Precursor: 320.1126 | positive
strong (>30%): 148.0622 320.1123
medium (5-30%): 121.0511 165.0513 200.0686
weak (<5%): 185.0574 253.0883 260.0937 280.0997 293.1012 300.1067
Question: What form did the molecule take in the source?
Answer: [M+H]+
Question: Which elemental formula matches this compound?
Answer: C15H12F3N5
Question: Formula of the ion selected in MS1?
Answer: C15H13F3N5+
Question: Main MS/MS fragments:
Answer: 165.0513 C10H7F2+; 148.0622 C6H6N5+; 121.0511 C5H5N4+
Question: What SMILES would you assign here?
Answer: FC(F)(F)c1cccc2c1CN(c1ncnc3[nH]ncc13)CC2
Question: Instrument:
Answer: Bruker timsTOF Pro 2
Question: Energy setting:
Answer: 40 eV
Question: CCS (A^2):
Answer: 168.3
